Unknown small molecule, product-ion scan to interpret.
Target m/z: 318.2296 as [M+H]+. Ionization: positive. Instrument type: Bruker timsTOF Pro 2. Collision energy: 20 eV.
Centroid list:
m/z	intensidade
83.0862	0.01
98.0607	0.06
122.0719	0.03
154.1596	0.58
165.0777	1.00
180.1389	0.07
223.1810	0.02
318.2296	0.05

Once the [M+H]+ adduct is accounted for, M = 318.2296 - 1.0073 = 317.2223 Da.
8 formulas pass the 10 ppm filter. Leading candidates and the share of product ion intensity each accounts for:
C17H27N5O +2.4 ppm, 100%
C15H32N3O2P -2.8 ppm, 98%
C16H32ClN3O -3.4 ppm, 94%
C16H31NO5 +6.6 ppm, 94%
Since C17H27N5O explains more fragment intensity than any rival, it was chosen (+2.4 ppm, RDBE 7).
Interpreting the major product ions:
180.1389 C11H18NO+, loss of C6H10N4
165.0777 C7H9N4O+, loss of C10H19N
154.1596 C10H20N+, loss of C7H8N4O
98.0607 C5H8NO+, loss of C12H20N4
Each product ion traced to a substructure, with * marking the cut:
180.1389 *C(=O)N(CC1CC1)C1CCCCC1
165.0777 *C(=O)NCCNc1ncccn1
154.1596 *N(CC1CC1)C1CCCCC1
98.0607 *C(=O)N(*)CC1CC1
The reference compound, O=C(NCCNc1ncccn1)N(CC1CC1)C1CCCCC1, has the formula C17H27N5O.
